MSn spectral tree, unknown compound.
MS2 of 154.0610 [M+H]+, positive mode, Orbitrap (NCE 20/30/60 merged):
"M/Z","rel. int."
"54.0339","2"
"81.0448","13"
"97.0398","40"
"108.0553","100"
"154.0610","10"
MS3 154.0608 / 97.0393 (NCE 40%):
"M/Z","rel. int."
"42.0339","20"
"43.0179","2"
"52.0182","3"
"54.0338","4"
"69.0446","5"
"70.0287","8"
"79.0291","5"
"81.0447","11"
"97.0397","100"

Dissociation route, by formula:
C6H8N3O2+, minus C2H3NO gives C4H5N2O+
- Determine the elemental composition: C6H7N3O2
- What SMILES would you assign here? O=C(O)CNc1ncccn1
